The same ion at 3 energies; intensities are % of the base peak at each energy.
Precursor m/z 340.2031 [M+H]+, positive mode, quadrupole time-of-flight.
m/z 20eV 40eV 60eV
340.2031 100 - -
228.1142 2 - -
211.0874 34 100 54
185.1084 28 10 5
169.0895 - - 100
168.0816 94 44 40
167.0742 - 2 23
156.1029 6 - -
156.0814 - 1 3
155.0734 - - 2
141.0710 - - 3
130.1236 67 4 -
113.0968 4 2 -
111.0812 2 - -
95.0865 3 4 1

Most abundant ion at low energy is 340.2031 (C20H26N3O2+); at high energy it is 169.0895 (C12H11N+).
FRAGMENTS	211.0874 C13H11N2O+; 185.1084 C12H13N2+; 169.0895 C12H11N+; 168.0816 C12H10N+; 167.0742 C12H9N+; 130.1236 C7H16NO+
FORMULA	C20H25N3O2
SMILES	O=C(NCCC1CCCCO1)NCc1ccc(-c2cccnc2)cc1
NAME	3-[2-(oxan-2-yl)ethyl]-1-{[4-(pyridin-3-yl)phenyl]methyl}urea
